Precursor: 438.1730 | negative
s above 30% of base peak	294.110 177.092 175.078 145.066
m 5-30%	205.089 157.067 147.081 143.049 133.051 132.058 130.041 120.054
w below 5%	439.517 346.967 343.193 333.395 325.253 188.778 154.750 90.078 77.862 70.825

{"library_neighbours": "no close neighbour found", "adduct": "[M+HCOO]-", "neutral_mass": "393.1752", "formula": "C21H25F2NO4", "fragments": "177.092 C11H13O2-; 145.066 C10H9O-; 130.041 C9H6O-", "smiles": "O=C(NCC1(c2ccc3c(c2)OCO3)CCOCC1)C1CCCC2C1C2(F)F", "instrument": "Bruker timsTOF Pro 2", "collision_energy": "60 eV", "ccs": "198.8"}
